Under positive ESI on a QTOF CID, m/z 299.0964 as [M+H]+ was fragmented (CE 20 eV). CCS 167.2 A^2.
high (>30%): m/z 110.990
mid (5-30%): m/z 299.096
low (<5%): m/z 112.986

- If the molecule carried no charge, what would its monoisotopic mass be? 298.0888
- Candidate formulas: C15H20ClO2P (+0.6 ppm), C15H14N4OS (+1.0 ppm), C11H22O5S2 (-5.8 ppm); 44 CHNOPSFCl formulas within 10 ppm
- What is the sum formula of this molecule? C15H14N4OS
- Precursor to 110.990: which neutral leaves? C10H12N4
- Translate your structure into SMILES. c1cc(C#N)cc(N2CCN(C(=O)c3ccsc3)CC2)n1
- Name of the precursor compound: 2-[4-(thiophene-3-carbonyl)piperazin-1-yl]pyridine-4-carbonitrile
